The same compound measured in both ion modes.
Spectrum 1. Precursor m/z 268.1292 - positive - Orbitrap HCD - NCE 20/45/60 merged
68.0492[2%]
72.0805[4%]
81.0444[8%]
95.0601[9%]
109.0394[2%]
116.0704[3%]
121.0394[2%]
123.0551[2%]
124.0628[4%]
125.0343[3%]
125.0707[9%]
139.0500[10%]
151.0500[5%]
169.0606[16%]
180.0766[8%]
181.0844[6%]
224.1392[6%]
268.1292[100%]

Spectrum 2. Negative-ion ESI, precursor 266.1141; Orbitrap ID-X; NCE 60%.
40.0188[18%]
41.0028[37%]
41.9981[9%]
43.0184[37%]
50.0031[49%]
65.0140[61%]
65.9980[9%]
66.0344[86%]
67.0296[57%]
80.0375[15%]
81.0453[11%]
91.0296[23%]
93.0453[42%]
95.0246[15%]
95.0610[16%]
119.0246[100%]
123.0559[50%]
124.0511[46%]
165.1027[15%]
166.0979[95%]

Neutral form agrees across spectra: 267.1219 from 268.1292 as [M+H]+; 267.1214 from 266.1141 as [M-H]-.
FORMULA: C12H17N3O4
FRAGMENTS: from the [M+H]+ precursor, 180.0766 C8H10N3O2+; 139.0500 C6H7N2O2+; 125.0707 C6H9N2O+; 95.0601 C5H7N2+; 81.0444 C4H5N2+
SMILES: CCCN(CC(=O)O)C(=O)c1cnc2n1CCOC2
